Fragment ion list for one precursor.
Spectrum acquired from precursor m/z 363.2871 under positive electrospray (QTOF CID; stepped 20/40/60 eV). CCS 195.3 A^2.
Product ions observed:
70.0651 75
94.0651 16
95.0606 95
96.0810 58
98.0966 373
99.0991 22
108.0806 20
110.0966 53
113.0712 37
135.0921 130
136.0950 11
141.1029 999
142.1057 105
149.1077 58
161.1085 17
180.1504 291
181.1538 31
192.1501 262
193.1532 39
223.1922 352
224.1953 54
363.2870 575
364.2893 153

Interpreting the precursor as [M+H]+ gives M = 363.2871 - 1.0073, i.e. 362.2798 Da.
14 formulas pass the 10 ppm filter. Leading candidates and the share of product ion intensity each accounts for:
C19H34N6O +1.1 ppm, 87%
C16H35FN6O2 -2.0 ppm, 51%
C17H39N4O2P -3.4 ppm, 50%
C19H39FN2OS +8.6 ppm, 50%
Best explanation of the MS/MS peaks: C19H34N6O (+1.1 ppm, RDBE 6).
Fragment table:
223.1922 C12H23N4+, loss of C7H12N2O
192.1501 C11H18N3+, loss of C8H17N3O
180.1504 C10H18N3+, loss of C9H17N3O
141.1029 C7H13N2O+, loss of C12H22N4
98.0966 C6H12N+, loss of C13H23N5O
Everything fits CN1CCC(NC(=O)N(C)CC2CCCN(C)C2c2cnn(C)c2)CC1, a C19H34N6O molecule.
